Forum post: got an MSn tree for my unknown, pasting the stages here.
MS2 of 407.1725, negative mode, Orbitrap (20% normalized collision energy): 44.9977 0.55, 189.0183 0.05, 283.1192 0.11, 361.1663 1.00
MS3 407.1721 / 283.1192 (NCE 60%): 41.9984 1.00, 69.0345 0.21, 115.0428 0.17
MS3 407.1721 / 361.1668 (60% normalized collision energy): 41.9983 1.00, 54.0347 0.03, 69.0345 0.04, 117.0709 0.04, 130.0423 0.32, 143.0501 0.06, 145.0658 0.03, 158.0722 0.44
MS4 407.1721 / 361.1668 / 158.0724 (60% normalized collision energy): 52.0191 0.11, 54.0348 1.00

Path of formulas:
C22H23N4O4-, minus C7H8O2 gives C15H15N4O2-
C22H23N4O4-, minus CH2O2 gives C21H21N4O2-, minus C12H13NO2 gives C9H8N3-
Question: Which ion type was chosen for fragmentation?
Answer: [M+HCOO]-
Question: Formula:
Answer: C21H22N4O2
Question: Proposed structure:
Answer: c1(C(=O)NCC2(C(O)c3ccccc3)CC2)cn(C)nc1-c1cccnc1
